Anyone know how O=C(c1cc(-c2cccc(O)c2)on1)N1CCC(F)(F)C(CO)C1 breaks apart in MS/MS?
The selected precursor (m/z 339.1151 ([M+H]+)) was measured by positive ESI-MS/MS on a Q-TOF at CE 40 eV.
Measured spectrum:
STRONG (over 30%): 107.050 121.029 160.040 188.035 | MEDIUM (5 to 30%): 85.045 [C5H6F+] 93.034 [C6H5O+] 97.045 [C6H6F+] 128.051 132.045 [C5H7FNO2+] 146.060 [C9H8NO+] 174.056 217.062 | WEAK (up to 5%): 77.039 [C6H5+] 104.050 114.071 [C6H9FN+] 118.066 [C5H9FNO+]
